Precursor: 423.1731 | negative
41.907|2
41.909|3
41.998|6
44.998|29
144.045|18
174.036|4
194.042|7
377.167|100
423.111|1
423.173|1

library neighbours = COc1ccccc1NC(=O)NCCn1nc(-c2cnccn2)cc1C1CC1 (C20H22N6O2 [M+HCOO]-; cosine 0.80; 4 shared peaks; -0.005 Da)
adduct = [M+HCOO]-
formula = C20H24F2N2O3
fragments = 377.167 C20H23F2N2O3-; 174.036 C10H5FNO-; 144.045 C9H6NO-; 41.998 CNO-
class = Organoheterocyclic compounds > Quinolines and derivatives > Quinoline carboxamides
smiles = CC(C)(O)C1CCC(NC(=O)c2cnc3cc(OC(F)F)ccc3c2)CC1
name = HPGDS inhibitor 2
instrument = Orbitrap ID-X
collision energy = merged NCE 15/20/60
